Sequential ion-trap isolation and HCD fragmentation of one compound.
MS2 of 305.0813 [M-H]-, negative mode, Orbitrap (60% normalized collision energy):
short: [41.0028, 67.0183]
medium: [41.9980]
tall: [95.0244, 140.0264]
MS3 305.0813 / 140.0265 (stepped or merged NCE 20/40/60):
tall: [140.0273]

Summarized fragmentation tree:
C14H14ClN4O2-, minus C7H7N3O2 gives C7H7ClN-
FORMULA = C14H15ClN4O2
SMILES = Cc1c(Cl)cccc1NC(=O)NCCn1ncccc1=O
